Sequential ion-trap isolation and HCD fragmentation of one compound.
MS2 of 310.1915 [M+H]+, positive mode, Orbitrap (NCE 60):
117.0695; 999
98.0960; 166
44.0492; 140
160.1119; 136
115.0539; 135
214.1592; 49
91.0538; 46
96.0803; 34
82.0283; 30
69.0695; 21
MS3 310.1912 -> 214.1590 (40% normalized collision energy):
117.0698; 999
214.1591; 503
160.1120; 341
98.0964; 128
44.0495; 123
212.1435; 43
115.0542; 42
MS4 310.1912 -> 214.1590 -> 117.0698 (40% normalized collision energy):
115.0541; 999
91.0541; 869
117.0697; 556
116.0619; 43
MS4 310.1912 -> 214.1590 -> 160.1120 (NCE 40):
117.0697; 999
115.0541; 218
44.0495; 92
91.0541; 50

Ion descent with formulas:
C19H24N3O+ -(C4H4N2O)-> C15H20N+ -(C6H11N)-> C9H9+
C19H24N3O+ -(C4H4N2O)-> C15H20N+ -(C4H6)-> C11H14N+
1. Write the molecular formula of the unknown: C19H23N3O
2. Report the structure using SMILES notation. c1cnc(OCC2CCCN(C3Cc4ccccc4C3)C2)nc1
